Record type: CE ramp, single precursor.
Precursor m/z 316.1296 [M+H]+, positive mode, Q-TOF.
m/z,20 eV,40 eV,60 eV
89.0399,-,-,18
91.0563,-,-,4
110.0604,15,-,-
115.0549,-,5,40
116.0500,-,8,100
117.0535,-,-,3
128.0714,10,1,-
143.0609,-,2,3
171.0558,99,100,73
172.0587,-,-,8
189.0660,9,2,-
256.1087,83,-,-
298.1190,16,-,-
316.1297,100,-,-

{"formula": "C16H17N3O4", "smiles": "c1ccccc1-c1cc(C(=O)N2CCOC(CC(=O)O)C2)n[nH]1"}
